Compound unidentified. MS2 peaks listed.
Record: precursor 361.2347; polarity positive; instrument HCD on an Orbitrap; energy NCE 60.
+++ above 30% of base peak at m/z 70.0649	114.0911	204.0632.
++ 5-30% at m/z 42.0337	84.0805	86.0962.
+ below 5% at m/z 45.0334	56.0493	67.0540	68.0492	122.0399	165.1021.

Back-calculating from [M+H]+, 361.2347 - 1.0073 yields a neutral mass of 360.2274 Da.
Candidates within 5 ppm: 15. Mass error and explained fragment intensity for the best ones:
C18H28N6O2 +0.1 ppm, 99%
C18H36N2OS2 +1.4 ppm, 98%
C15H29FN6O3 -3.0 ppm, 84%
C17H32N2O6 +3.8 ppm, 98%
Preferred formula C18H28N6O2 -- +0.1 ppm, RDBE 8, strongest fragment support.
Major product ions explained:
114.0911 C6H12NO+, loss of C12H17N5O
86.0962 C5H12N+, loss of C13H17N5O2
84.0805 C5H10N+, loss of C13H19N5O2
70.0649 C4H8N+, loss of C14H21N5O2
42.0337 C2H4N+, loss of C16H25N5O2
Our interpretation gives 3-tert-butyl-1-methyl-N-{1-[2-(morpholin-4-yl)ethyl]-1H-pyrazol-4-yl}-1H-pyrazole-4-carboxamide (C18H28N6O2): c1(NC(=O)c2cn(C)nc2C(C)(C)C)cnn(CCN2CCOCC2)c1
